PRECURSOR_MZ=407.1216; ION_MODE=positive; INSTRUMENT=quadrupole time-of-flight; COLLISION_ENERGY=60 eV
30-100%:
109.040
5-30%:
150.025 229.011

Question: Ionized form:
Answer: [M+H]+
Question: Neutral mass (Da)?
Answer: 406.1133
Question: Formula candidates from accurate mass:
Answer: C18H22N4O3S2 (+2.4 ppm), C16H21F3N4OS2 (+8.5 ppm), C16H21F2N2O6P (+9.3 ppm); 200 CHNOPSFCl formulas within 10 ppm
Question: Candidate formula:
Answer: C18H22N4O3S2
Question: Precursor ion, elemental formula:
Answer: C18H23N4O3S2+
Question: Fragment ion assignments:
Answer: 150.025 C7H6N2S+; 109.040 C5H5N2O+
Question: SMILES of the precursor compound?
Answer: CCC(CC)n1nc(C)cc1C(=O)Nc1nc2ccc(S(C)(=O)=O)cc2s1
